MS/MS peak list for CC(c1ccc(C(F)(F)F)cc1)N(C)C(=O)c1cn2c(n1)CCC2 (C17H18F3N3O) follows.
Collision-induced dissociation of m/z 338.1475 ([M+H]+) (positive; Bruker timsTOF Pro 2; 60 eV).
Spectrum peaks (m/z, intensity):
strong (>30%): 135.056 [C7H7N2O+]
medium (5-30%): 133.046 153.055 107.025 [C5H3N2O+] 107.061
weak (<5%): 80.050
